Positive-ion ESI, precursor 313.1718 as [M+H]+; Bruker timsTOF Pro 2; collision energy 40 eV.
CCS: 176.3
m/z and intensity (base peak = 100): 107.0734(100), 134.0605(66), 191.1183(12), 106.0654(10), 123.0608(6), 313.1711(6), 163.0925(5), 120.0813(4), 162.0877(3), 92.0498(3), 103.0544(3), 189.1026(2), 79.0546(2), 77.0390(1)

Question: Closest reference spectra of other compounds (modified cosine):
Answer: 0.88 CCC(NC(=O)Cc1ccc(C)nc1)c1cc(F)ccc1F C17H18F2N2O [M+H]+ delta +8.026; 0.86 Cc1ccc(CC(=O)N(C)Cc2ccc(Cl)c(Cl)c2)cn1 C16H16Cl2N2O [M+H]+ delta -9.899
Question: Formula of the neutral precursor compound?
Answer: C19H21FN2O
Question: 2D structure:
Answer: Cc1ccc(CC(=O)N(C2CC2)C(C)c2ccccc2F)cn1
